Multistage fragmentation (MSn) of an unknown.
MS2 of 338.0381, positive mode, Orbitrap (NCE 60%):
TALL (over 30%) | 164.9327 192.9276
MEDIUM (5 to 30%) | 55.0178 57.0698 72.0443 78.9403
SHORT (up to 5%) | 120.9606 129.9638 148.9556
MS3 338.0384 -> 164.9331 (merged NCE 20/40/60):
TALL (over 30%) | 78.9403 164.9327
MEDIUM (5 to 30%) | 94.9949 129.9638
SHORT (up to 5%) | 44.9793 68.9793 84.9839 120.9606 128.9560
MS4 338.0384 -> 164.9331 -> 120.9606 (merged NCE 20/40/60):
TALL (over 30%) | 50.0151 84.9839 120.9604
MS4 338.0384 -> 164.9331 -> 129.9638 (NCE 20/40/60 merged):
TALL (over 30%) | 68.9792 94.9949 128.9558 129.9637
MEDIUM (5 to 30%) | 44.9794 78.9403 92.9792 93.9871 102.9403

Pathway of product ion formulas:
C13H18Cl2NO3S+ -(C8H15NO3)-> C5H3Cl2S+ -(CS)-> C4H3Cl2+
C13H18Cl2NO3S+ -(C8H15NO3)-> C5H3Cl2S+ -(Cl)-> C5H3ClS+
{"adduct": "[M+H]+", "formula": "C13H17Cl2NO3S", "smiles": "CC(C)(C)NC(=O)CCS(=O)(=O)c1cc(Cl)ccc1Cl"}
